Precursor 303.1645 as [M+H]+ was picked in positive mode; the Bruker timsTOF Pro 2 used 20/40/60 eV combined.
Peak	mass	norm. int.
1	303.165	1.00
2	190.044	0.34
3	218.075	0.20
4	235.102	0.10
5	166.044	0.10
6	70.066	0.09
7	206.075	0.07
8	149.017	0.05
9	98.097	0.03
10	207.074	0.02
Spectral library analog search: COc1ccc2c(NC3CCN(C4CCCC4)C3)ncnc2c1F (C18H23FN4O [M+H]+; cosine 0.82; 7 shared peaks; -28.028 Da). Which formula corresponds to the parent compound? C16H22N4S. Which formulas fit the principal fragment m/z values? 235.102 C11H15N4S+; 218.075 C11H12N3S+; 190.044 C9H8N3S+; 166.044 C7H8N3S+; 70.066 C4H8N+. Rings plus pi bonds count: 8. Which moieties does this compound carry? tertiary amine; pyrrolidine; thiophene; pyrimidine. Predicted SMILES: Cc1csc2c(NC3CCN(C4CCCC4)C3)ncnc12.
